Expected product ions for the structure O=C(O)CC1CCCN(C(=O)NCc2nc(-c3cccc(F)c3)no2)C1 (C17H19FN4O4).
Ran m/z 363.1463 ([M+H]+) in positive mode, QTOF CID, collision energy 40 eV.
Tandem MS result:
81.0710 6 C6H9+
83.0499 5 C5H7O+
85.0657 3 C5H9O+
108.0814 6
109.0652 5 C7H9O+
124.0764 4
126.0919 100 C7H12NO+
163.0310 3 C8H4FN2O+
